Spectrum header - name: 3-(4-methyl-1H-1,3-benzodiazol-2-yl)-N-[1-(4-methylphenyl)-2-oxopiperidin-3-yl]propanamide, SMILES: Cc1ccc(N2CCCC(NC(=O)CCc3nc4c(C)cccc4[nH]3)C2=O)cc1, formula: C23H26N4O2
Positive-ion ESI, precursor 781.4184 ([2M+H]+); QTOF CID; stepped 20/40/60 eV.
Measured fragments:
[160.113,5] = C11H14N+; [187.087,22] = C11H11N2O+; [205.134,15] = C12H17N2O+;
[391.214,100] = C23H27N4O2+
